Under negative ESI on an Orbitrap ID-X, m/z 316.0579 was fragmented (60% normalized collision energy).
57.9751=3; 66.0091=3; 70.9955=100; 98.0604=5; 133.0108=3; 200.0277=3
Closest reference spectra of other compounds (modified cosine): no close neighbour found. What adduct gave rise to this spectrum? [M-H]-. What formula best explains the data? C15H15N3OS2. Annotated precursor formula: C15H14N3OS2-. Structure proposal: Cc1nc(-n2cccc2)sc1C(=O)NCCc1ccsc1.
